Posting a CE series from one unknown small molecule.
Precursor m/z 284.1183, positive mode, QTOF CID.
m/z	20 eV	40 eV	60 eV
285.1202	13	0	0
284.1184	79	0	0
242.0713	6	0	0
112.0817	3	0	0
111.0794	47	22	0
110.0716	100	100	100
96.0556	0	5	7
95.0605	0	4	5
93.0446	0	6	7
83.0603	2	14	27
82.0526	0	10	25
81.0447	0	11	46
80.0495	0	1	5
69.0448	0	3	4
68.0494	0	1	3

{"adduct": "[M+H]+", "formula": "C11H17N5O2S", "name": "N-methyl-N-(1-methyl-1H-pyrazol-3-yl)-1-(propan-2-yl)-1H-pyrazole-4-sulfonamide", "smiles": "CC(C)n1cc(S(=O)(=O)N(C)c2ccn(C)n2)cn1"}
